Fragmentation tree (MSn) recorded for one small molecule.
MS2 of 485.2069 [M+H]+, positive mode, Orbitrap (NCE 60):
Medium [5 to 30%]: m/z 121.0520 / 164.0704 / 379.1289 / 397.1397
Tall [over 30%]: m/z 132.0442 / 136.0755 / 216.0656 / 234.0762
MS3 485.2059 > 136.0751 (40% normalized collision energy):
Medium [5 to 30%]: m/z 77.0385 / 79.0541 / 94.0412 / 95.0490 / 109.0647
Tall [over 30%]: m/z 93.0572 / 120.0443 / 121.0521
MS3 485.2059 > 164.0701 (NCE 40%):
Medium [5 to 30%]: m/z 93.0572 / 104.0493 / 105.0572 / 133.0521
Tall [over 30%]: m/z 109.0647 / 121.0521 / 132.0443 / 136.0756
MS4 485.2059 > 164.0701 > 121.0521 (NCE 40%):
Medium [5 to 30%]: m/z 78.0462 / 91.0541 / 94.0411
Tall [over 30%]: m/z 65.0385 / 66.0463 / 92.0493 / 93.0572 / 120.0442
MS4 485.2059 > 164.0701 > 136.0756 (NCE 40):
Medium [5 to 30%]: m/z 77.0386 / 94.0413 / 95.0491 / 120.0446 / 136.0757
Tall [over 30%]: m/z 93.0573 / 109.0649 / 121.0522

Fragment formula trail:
C29H29N2O5+ -(C21H19NO4)-> C8H10NO+
C29H29N2O5+ -(C20H19NO3)-> C9H10NO2+ -(C2H3O)-> C7H7NO+
C29H29N2O5+ -(C20H19NO3)-> C9H10NO2+ -(CO)-> C8H10NO+
- Deduce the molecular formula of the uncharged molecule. C29H28N2O5
- Candidate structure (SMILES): CCOc1ccc2c(c1)c(=O)c(C(=O)c1ccc(CC)cc1)cn2CC(=O)Nc1ccccc1OC
